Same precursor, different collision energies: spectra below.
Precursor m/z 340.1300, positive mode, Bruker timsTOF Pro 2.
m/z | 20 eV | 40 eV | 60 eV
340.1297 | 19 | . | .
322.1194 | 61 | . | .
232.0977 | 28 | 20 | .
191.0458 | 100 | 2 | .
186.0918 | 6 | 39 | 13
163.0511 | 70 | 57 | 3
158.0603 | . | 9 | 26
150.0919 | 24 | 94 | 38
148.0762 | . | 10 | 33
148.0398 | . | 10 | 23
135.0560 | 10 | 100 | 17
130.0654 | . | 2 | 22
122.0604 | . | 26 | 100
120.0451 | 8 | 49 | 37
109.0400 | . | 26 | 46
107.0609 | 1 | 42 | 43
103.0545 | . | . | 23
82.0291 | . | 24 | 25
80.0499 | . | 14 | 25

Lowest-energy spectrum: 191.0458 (C9H7N2O3+) on top. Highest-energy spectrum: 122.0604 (C7H8NO+) on top.
ADDUCT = [M+H]+
FORMULA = C18H17N3O4
SMILES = C1CCN(C(=O)CCc2nc(-c3ccoc3)no2)c2c(O)cccc21
